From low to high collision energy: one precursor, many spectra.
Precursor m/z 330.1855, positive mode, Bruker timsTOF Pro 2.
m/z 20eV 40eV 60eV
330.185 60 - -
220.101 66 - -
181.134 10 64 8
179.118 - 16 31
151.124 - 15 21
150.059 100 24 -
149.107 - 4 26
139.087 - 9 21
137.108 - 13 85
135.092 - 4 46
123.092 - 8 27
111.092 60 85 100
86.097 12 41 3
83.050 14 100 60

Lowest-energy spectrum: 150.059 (C5H12NO2S+) on top. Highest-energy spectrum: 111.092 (C6H11N2+) on top.
Adduct	[M+H]+
Fragments	220.101 C9H18NO3S+; 181.134 C10H17N2O+; 179.118 C10H15N2O+; 151.124 C9H15N2+; 150.059 C5H12NO2S+; 149.107 C9H13N2+; 139.087 C7H11N2O+; 137.108 C8H13N2+
Formula	C15H27N3O3S
Smiles	Cc1nn(C)c(C)c1C1OCCC1CNS(=O)(=O)CC(C)C
Name	2-methyl-N-{[(2S,3R)-2-(1,3,5-trimethyl-1H-pyrazol-4-yl)oxolan-3-yl]methyl}propane-1-sulfonamide
